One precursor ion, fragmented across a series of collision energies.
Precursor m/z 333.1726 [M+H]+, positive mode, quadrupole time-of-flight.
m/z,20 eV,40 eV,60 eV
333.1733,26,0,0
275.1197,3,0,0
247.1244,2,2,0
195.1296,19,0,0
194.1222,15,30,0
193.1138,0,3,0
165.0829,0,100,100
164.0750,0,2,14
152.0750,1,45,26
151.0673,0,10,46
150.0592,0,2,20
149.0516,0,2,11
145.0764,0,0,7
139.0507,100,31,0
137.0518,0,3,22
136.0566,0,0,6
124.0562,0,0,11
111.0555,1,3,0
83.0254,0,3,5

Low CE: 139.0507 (C6H7N2O2+) most intense. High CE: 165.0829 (C9H10FN2+) most intense.
{"formula": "C17H21FN4O2", "smiles": "CCCN1CCN(C(=O)CCc2nc(C)no2)c2cc(F)ccc21"}
